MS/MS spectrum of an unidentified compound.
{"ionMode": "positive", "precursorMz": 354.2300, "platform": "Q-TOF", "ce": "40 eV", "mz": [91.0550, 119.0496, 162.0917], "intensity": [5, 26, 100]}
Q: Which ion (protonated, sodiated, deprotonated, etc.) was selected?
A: [M+H]+
Q: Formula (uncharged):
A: C20H27N5O
Q: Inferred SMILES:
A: N(C)(C)Cc1ccccc1C(=O)N(C)CC1CCCN1c1cccnn1
Q: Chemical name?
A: 2-[(dimethylamino)methyl]-N-methyl-N-{[1-(pyridazin-3-yl)pyrrolidin-2-yl]methyl}benzamide
